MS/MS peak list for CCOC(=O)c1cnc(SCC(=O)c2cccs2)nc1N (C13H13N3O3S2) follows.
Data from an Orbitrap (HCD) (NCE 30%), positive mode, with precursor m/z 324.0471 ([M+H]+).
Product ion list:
m/z          相対強度         帰属
======================================
110.990      100.0        C5H3OS+
184.018      24.9         C6H6N3O2S+
212.013      39.5         C7H6N3O3S+
212.049      20.8         C8H10N3O2S+
240.044      19.6         C9H10N3O3S+
278.006      6.2          C11H8N3O2S2+
296.016      10.0         C11H10N3O3S2+
324.047      23.8         C13H14N3O3S2+
